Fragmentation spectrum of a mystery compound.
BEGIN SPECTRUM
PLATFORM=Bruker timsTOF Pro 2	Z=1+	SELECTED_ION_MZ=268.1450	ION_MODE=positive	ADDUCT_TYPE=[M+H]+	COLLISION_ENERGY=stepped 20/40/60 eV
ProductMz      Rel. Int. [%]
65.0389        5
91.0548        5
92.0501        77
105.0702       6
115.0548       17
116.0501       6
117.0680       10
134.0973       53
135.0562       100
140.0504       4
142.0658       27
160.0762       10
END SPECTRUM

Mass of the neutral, [M+H]+ basis: 268.1450 - 1.0073 = 267.1377 Da
Formula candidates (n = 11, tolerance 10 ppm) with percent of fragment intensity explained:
C8H19ClFN7 +1.0 ppm, 56%
C16H17N3O +2.1 ppm, 97%
C13H18FN3O2 -2.2 ppm, 87%
C9H14FN9 +7.9 ppm, 63%
We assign C16H17N3O, which fits the MS/MS peaks best (+2.1 ppm; RDBE = 10).
Going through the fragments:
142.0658 C10H8N+, loss of C6H10N2O
135.0562 C7H7N2O+, loss of C9H11N
134.0973 C9H12N+, loss of C7H6N2O
115.0548 C9H7+, loss of C7H11N3O
92.0501 C6H6N+, loss of C10H12N2O
The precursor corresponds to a C16H17N3O species with structure c1cccc2c1CCN(C(=O)NCc1ccccn1)C2.
